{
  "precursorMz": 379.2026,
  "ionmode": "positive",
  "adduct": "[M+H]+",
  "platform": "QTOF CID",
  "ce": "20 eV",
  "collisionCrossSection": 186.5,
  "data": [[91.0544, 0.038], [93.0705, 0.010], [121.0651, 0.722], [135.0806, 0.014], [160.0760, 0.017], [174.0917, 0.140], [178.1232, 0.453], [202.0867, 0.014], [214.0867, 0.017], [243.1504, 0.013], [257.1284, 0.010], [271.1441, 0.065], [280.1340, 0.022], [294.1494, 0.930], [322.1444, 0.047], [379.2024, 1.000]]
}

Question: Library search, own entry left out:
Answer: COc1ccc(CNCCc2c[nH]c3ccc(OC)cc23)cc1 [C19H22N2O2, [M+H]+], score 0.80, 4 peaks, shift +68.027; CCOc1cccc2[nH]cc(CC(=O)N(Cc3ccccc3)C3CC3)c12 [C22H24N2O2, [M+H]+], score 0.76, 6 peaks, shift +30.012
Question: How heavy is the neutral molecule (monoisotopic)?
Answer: 378.1943
Question: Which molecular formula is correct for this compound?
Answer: C23H26N2O3
Question: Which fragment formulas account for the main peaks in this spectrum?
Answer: 178.1232 C11H16NO+, 174.0917 C11H12NO+, 121.0651 C8H9O+
Question: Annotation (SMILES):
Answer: CCOc1cccc2[nH]cc(CC(=O)N(Cc3ccccc3OC)C3CC3)c12
Question: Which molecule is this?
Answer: N-cyclopropyl-2-(4-ethoxy-1H-indol-3-yl)-N-[(2-methoxyphenyl)methyl]acetamide
